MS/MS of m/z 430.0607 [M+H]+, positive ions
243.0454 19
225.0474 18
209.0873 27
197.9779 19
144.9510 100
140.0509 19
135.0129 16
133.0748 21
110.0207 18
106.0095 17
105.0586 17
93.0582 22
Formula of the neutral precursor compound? C18H15ClF3N3O2S. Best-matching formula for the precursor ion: C18H16ClF3N3O2S+. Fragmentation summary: 197.9779 C8H5ClNOS+; 133.0748 C8H9N2+; 110.0207 C3H3F3N+; 106.0095 C3H2F2NO+. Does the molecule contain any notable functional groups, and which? amide, aniline nitrogen, benzene ring, thiophene, trifluoromethyl, aryl chloride. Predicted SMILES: Cc1ccc(C(=O)NCC(F)(F)F)cc1NCc1cnoc1-c1ccc(Cl)s1. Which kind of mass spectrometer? Bruker timsTOF Pro 2. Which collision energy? 60 eV. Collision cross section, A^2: 206.6.
